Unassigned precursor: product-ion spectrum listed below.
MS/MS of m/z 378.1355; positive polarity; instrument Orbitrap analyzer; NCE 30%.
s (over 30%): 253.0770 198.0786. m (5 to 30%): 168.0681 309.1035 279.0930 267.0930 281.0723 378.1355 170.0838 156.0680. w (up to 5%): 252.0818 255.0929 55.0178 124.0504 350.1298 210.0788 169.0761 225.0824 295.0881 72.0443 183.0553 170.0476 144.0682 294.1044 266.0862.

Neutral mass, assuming [M+H]+: 378.1355 - 1.0073 = 377.1282 Da.
Mass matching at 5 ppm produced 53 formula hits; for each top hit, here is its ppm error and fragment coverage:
C12H20FN7O4S +0.2 ppm, 99%
C13H24N5O4PS -1.2 ppm, 99%
C20H16FN5O2 -1.5 ppm, 100%
C11H18F2N9O2P -1.8 ppm, 100%
C21H20N3O2P -2.9 ppm, 100%
Tie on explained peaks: C20H16FN5O2 vs C21H20N3O2P. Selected C20H16FN5O2 at -1.5 ppm, RDBE 15.
Working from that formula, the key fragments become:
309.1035 C18H14FN2O2+, loss of C2H3N3
281.0723 C16H10FN2O2+, loss of C4H7N3
279.0930 C17H12FN2O+, loss of C3H5N3O
267.0930 C16H12FN2O+, loss of C4H5N3O
255.0929 C15H12FN2O+, loss of C5H5N3O
253.0770 C15H10FN2O+, loss of C5H7N3O
55.0178 C3H3O+, loss of C17H14FN5O
Candidate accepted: C(Cn1ccnn1)C(=O)Nc1ccc(Oc2ccc(F)cc2)c2ccncc12, C20H16FN5O2.
